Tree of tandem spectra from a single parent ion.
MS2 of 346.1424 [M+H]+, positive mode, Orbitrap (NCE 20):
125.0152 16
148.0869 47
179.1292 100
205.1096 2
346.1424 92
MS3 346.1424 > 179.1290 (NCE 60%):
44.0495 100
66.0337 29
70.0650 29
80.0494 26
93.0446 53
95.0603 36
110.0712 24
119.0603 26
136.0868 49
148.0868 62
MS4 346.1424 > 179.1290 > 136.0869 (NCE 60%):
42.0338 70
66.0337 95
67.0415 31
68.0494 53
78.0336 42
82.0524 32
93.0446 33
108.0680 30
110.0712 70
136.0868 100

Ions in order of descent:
C17H21ClN5O+ -(C8H6ClNO)-> C9H15N4+ -(C2H5N)-> C7H10N3+
Q: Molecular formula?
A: C17H20ClN5O
Q: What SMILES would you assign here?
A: Cc1ccc(N2CC(N(C)C(=O)NCc3ccc(Cl)cc3)C2)nn1
